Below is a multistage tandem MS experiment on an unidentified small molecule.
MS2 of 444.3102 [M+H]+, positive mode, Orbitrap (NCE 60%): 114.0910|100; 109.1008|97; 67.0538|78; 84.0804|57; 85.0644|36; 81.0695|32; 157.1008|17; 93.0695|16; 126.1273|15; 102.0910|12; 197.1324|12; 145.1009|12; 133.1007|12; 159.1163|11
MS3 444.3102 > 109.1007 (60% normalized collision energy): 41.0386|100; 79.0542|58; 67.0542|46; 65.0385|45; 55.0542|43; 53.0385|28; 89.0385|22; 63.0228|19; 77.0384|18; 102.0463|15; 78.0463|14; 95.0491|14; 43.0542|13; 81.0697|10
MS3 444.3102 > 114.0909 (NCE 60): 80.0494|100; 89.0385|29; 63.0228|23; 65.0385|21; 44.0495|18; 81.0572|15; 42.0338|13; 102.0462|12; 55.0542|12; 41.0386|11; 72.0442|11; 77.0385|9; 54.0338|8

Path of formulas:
C27H42NO4+ -(C19H29NO4)-> C8H13+
C27H42NO4+ -(C21H30O3)-> C6H12NO+
1. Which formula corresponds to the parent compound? C27H41NO4
2. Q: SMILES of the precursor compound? CC1=C2C(O)C3C(CC(=O)C4CC(O)CCC43C)C2CCC12OC1CC(C)CNC1C2C
3. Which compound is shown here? Yibeissine
4. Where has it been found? Fritillaria pallidiflora
